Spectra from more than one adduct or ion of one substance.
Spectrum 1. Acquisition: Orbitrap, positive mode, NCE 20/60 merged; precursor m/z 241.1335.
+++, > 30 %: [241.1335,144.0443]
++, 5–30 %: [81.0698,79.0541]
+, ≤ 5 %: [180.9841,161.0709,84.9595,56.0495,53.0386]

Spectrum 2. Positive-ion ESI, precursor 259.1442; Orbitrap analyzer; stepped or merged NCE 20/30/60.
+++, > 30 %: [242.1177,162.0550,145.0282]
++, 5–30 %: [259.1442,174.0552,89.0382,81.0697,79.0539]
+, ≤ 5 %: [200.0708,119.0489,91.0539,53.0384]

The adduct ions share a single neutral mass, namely 258.1368 from 241.1335 as [M+H-H2O]+, 258.1369 from 259.1442 as [M+H]+.
What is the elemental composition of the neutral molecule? C15H18N2O2. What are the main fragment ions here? from the [M+H-H2O]+ precursor, 144.0443 C9H6NO+, 81.0698 C6H9+, 79.0541 C6H7+, 56.0495 C3H6N+. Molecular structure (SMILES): NCC1CCCC1NC(=O)c1cc2ccccc2o1.
